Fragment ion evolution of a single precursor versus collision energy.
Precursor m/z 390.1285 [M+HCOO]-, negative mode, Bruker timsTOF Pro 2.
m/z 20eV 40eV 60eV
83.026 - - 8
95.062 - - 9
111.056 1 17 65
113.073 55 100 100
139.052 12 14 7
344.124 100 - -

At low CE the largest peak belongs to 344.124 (C15H17F3N3O3-); by high CE, 113.073 (C5H9N2O-) is largest.
fragments	344.124 C15H17F3N3O3-; 139.052 C6H7N2O2-; 113.073 C5H9N2O-; 111.056 C5H7N2O-
formula	C15H18F3N3O3
smiles	COc1ccc(CNC(=O)NCC(=O)NC2CC2)c(C(F)(F)F)c1
name	N-cyclopropyl-2-[({[4-methoxy-2-(trifluoromethyl)phenyl]methyl}carbamoyl)amino]acetamide
